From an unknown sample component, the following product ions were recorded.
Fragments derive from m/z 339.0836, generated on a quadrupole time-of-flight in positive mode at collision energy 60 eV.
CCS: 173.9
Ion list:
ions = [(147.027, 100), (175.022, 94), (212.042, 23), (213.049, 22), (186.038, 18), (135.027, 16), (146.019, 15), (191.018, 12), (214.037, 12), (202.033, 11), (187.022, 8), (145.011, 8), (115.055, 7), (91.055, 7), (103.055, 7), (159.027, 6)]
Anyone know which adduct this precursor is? [M+H]+. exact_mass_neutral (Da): 338.0759. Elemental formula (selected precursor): C15H19N2O3S2+. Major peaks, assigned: 213.049 C12H9N2S+, 175.022 C10H7OS+, 147.027 C9H7S+. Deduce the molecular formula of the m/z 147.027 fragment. C9H7S+. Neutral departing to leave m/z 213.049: C3H10O3S. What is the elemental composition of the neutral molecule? C15H18N2O3S2. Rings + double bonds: 8. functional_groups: amide, primary amine, benzene ring, pyrrolidine, thiophene. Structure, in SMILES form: CS(=O)(=O)Cc1c(C(=O)N2CCC(N)C2)sc2ccccc12.
